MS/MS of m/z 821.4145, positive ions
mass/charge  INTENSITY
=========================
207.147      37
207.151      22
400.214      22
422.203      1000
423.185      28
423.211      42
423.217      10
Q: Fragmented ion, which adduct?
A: [2M+Na]+
Q: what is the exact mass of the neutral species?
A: 399.2134
Q: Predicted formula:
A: C20H28F3N3O2
Q: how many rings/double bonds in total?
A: 7
Q: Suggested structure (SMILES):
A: c1ccc(C(C)NC(=O)N2CCC(C)(N3CCOCC3)CC2)c(C(F)(F)F)c1
Q: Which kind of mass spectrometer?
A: Bruker timsTOF Pro 2
Q: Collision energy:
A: 40 eV
Q: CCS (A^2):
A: 277.3
